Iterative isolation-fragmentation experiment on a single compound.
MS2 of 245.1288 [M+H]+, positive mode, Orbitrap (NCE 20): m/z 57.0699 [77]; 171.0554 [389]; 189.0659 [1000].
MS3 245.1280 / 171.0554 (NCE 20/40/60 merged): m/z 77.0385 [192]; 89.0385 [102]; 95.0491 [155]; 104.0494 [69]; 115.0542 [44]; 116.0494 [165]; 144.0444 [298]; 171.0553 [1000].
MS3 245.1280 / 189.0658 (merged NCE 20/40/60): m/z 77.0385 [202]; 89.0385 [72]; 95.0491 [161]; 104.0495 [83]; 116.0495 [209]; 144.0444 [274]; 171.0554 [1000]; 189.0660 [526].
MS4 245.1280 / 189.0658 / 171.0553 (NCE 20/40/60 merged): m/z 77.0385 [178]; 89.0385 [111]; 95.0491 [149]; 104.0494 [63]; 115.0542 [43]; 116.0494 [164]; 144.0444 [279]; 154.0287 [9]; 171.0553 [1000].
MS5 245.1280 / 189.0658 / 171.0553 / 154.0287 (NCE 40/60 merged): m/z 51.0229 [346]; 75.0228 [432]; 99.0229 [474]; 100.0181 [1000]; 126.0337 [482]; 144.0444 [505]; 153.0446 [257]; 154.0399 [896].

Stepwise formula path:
C14H17N2O2+, minus C4H10O gives C10H7N2O+
C14H17N2O2+, minus C4H8 gives C10H9N2O2+, minus H2O gives C10H7N2O+, minus H3N gives C10H4NO+
Q: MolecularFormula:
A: C14H16N2O2
Q: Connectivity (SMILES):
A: c1cccc(-c2c(C(=O)O)cnn2C(C)(C)C)c1
